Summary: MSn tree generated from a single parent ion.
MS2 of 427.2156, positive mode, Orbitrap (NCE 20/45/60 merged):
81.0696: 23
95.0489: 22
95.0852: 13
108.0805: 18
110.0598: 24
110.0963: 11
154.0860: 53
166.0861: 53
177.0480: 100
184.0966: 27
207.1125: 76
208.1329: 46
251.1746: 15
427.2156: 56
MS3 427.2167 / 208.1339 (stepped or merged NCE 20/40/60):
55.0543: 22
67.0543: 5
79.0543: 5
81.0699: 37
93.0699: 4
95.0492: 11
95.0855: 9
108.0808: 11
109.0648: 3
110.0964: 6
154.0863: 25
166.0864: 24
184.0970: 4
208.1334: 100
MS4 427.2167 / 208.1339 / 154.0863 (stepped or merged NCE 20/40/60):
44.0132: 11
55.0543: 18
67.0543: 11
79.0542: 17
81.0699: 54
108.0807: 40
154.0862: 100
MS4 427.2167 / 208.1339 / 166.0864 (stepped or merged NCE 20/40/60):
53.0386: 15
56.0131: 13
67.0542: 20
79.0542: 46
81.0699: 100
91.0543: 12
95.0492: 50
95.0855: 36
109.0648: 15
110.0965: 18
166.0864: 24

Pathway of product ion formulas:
C23H31N4O2S+, minus C11H13N3S gives C12H18NO2+, minus C4H6 gives C8H12NO2+
C23H31N4O2S+, minus C11H13N3S gives C12H18NO2+, minus C3H6 gives C9H12NO2+
Which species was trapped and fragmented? [M+H]+. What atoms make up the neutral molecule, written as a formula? C23H30N4O2S. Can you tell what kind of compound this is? Piperazines. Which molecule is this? Perospirone. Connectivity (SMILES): C(CCN1CCN(c2nsc3ccccc23)CC1)CN1C(=O)C2CCCCC2C1=O.
